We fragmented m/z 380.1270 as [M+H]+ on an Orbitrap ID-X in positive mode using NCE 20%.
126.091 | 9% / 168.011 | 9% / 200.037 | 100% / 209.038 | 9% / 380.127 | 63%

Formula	C17H21N3O5S
Precursor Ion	C17H22N3O5S+
Smiles	COC(=O)CN1N=C(C(=O)N2CCCCCC2)S(=O)(=O)c2ccccc21
Name	METHYL [3-(1-AZEPANYLCARBONYL)-4,4-DIOXIDO-1H-4,1,2-BENZOTHIADIAZIN-1-YL]ACETATE
